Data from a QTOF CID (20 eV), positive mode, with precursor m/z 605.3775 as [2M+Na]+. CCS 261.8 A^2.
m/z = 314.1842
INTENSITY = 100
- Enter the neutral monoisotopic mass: 291.1947
- Based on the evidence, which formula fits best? C16H25N3O2
- Formula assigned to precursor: C32H50N6NaO4+
- Major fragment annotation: 314.1842 C16H25N3NaO2+
